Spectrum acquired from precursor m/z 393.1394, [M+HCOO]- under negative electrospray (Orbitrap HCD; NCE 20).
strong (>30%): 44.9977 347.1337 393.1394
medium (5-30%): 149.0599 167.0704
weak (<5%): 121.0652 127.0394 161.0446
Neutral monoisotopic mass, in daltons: 348.1420
Ion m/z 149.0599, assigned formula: C9H9O2-
What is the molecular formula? C15H24O9
Putative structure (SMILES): CC1(O)CC(O)C2C=COC(OC3OC(CO)C(O)C(O)C3O)C21
Name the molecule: Ajugol
Source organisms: Rehmannia glutinosa, Verbascum thapsus and others
